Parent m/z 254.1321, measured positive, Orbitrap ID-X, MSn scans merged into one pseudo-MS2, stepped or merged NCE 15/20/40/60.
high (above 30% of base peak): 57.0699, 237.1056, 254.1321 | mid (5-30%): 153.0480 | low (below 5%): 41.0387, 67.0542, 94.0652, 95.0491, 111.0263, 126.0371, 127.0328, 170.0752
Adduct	[M+H]+
Neutral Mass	253.1249
Candidate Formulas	C12H19N3OS (-0.2 ppm), C10H21FNO3P (+2.0 ppm), C9H17F2N3O3 (+4.1 ppm); 5 CHNOPSFCl formulas within 5 ppm
Formula	C12H19N3OS
Fragments	237.1056 C12H17N2OS+; 153.0480 C7H9N2S+; 57.0699 C4H9+
Rdbe	5
Groups	amide, primary amine, thiazole
Smiles	CC(C)(C)C(=O)Nc1nc2c(s1)CC(N)CC2
